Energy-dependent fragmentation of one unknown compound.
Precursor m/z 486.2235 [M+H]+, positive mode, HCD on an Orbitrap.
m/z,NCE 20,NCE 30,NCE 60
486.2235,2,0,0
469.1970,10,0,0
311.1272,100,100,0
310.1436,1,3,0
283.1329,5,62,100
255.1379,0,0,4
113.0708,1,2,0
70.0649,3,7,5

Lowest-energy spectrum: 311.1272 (C19H19O4+) on top. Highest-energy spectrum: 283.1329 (C18H19O3+) on top.
Fragments: 469.1970 C25H29N2O7+; 311.1272 C19H19O4+; 283.1329 C18H19O3+
Formula: C25H31N3O7
Class: Phenylpropanoids and polyketides / Coumarins and derivatives
Smiles: Cc1c(CC(=O)NC(CCCNC(N)=O)C(=O)O)c(=O)oc2c(C)c3occ(C(C)(C)C)c3cc12
Name: EiM07-29236
